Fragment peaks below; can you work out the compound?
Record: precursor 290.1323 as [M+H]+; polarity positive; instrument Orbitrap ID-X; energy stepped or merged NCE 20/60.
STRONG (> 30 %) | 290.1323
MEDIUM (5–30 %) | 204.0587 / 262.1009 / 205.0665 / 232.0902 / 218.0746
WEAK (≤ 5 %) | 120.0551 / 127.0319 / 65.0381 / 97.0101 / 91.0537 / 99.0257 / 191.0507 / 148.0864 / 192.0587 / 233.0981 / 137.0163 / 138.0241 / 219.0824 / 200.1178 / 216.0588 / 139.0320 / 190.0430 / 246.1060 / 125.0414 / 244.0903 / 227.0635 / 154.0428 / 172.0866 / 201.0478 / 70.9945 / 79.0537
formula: C15H19N3OS
smiles: CCNc1cc(-c2nc(C3CCOCC3)cs2)ccn1
